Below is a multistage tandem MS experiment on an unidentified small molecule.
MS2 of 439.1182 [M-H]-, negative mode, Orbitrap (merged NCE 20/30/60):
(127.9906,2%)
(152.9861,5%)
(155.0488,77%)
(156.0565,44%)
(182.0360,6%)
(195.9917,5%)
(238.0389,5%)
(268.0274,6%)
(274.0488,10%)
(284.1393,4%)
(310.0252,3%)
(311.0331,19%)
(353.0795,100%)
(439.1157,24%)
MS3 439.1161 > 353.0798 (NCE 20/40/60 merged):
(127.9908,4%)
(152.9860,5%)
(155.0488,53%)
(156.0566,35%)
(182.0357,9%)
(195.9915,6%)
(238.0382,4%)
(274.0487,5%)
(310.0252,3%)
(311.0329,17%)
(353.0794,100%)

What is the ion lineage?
C22H20ClN4O4- -(C4H6O2)-> C18H14ClN4O2-
{"formula": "C22H21ClN4O4", "class": "Indoles and derivatives / N-alkylindoles", "smiles": "CC(C)Oc1ncc(-c2nc(-c3cccc4c3ccn4CCCC(=O)O)no2)cc1Cl"}
